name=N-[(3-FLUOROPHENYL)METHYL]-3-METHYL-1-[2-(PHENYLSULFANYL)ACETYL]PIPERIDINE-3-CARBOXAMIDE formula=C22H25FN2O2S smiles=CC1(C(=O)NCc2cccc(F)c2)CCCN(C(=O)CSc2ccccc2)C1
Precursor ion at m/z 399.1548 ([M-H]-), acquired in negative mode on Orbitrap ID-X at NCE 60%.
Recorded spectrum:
abundant (> 30 %):
180.0821	249.1398
less abundant (5–30 %):
95.0297 [C6H4F-]	109.0111 [C6H5S-]
low abundance (≤ 5 %):
149.0061 [C8H5OS-]
